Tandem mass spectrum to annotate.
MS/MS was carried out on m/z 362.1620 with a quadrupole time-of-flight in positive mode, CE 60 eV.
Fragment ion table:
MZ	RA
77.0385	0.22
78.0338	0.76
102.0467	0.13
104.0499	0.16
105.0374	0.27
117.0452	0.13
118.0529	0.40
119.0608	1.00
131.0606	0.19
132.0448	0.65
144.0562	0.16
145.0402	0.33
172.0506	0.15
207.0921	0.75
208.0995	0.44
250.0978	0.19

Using [M+H]+, the arithmetic 362.1620 - 1.0073 gives 361.1547 Da for M.
formula_candidates=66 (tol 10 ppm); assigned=C20H19N5O2; error=+2.3 ppm; rdbe=14
Taking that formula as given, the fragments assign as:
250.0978 C15H12N3O+, loss of C5H8N2O
145.0402 C8H5N2O+, loss of C12H15N3O
132.0448 C8H6NO+, loss of C12H14N4O
131.0606 C8H7N2+, loss of C12H13N3O2
119.0608 C7H7N2+, loss of C13H13N3O2
118.0529 C7H6N2+, loss of C13H14N3O2
77.0385 C6H5+, loss of C14H15N5O2; phenyl
Cleavage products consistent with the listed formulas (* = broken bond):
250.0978 *C(NC(=O)c1cnc2ccccn12)c1ccccc1
145.0402 *C(=O)c1cnc2ccccn12
132.0448 *C(=O)NC(*)c1ccccc1
119.0608 *c1cnc2ccccn12
Answer: C20H19N5O2, CCCc1nc(C(NC(=O)c2cnc3ccccn23)c2ccccc2)no1
